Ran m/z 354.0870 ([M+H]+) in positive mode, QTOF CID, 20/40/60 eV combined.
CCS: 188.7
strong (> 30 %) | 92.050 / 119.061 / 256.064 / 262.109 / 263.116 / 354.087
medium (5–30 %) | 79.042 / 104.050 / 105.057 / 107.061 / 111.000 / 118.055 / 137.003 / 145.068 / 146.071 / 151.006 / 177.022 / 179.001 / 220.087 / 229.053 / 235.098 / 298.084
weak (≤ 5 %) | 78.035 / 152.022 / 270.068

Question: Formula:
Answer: C16H12ClN7O
Question: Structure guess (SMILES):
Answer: Clc1ccc(-c2noc(Cn3nnnc3Cc3ccccn3)n2)cc1
